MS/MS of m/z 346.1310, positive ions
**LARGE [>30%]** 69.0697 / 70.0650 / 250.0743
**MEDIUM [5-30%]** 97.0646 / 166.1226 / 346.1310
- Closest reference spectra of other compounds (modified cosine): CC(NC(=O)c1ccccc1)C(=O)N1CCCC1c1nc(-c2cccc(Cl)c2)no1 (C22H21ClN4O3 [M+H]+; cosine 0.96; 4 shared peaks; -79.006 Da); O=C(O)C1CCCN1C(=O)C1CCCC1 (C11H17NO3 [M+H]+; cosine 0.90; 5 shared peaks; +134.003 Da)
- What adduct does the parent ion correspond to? [M+H]+
- Determine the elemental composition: C18H20ClN3O2
- Which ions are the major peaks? 250.0743 C12H13ClN3O+, 166.1226 C10H16NO+, 97.0646 C6H9O+, 70.0650 C4H8N+, 69.0697 C5H9+
- Functional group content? amide, benzene ring, pyrrolidine, aryl chloride
- Can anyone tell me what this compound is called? 3-(3-CHLOROPHENYL)-5-(1-CYCLOPENTANECARBONYLPYRROLIDIN-2-YL)-1,2,4-OXADIAZOLE
- Annotation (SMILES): O=C(C1CCCC1)N1CCCC1c1nc(-c2cccc(Cl)c2)no1
- MS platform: Orbitrap ID-X
- CE: NCE 20
